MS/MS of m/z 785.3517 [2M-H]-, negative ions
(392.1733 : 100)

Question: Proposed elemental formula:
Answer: C21H23N5O3
Question: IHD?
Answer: 13
Question: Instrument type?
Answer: Bruker timsTOF Pro 2
Question: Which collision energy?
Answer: 20 eV
Question: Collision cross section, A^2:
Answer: 267.2
